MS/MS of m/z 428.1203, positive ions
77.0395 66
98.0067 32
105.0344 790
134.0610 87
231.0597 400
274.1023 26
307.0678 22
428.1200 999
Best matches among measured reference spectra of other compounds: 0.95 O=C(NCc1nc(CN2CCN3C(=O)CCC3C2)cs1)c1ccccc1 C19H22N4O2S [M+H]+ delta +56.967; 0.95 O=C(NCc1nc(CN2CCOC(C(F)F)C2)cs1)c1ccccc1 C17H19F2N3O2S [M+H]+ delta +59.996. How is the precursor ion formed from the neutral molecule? [M+H]+. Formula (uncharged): C22H22ClN3O2S. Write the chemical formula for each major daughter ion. 134.0610 C8H8NO+; 105.0344 C7H5O+; 98.0067 C4H4NS+; 77.0395 C6H5+. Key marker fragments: 105.0344 = benzoyl; 77.0395 = phenyl. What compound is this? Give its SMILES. O=C(NCc1nc(CN2CCOC(c3cccc(Cl)c3)C2)cs1)c1ccccc1. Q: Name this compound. N-[(4-{[2-(3-chlorophenyl)morpholin-4-yl]methyl}-1,3-thiazol-2-yl)methyl]benzamide. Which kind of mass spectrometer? Bruker timsTOF Pro 2. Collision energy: stepped 20/40/60 eV. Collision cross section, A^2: 197.1.
